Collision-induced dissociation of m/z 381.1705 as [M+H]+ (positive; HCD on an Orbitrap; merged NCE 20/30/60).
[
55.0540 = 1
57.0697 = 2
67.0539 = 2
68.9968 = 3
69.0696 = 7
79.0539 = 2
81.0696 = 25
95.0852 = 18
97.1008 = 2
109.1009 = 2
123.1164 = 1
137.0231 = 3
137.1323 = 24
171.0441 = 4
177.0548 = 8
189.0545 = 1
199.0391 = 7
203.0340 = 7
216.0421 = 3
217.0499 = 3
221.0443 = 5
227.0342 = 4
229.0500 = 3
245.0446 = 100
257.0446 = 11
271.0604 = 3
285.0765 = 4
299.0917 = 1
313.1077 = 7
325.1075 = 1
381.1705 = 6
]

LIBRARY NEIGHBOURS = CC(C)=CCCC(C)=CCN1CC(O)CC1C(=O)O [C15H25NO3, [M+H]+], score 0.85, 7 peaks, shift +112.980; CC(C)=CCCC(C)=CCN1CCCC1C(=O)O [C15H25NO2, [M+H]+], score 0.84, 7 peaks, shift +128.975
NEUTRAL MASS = 380.1624
FORMULA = C23H24O5
PRECURSOR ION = C23H25O5+
FRAGMENTS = 245.0446 C13H9O5+, 137.1323 C10H17+, 81.0696 C6H9+
DIAGNOSTIC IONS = 69.0696 = prenyl cation
CLASS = Benzopyrans / 1-benzopyrans
GROUPS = phenol, benzene ring, prenyl
SMILES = CC(C)=CCCC(C)=CCOc1ccc2oc3cc(O)cc(O)c3c(=O)c2c1
NAME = 7-[(2E)-3,7-dimethylocta-2,6-dienoxy]-1,3-dihydroxyxanthen-9-one
MAIN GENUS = Cratoxylum
